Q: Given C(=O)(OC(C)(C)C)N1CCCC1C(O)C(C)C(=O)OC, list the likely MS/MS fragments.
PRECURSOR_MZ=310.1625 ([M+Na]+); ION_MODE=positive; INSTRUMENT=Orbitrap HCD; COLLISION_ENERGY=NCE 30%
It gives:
310.1641: 7 [C14H25NNaO5+]
254.0999: 88 [C10H17NNaO5+]
210.1102: 100 [C9H17NNaO3+]
192.0996: 5 [C9H15NNaO2+]
186.0918: 5
178.0839: 28 [C8H13NNaO2+]
